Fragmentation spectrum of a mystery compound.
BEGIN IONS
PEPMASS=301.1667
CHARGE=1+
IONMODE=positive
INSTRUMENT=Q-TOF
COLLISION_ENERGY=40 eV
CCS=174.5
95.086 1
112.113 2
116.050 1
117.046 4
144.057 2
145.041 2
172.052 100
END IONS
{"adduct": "[M+H]+", "neutral_mass": "300.1586", "formula": "C16H20N4O2", "smiles": "CCC1(CO)CCCN1C(=O)c1cnn(-c2cccnc2)c1"}
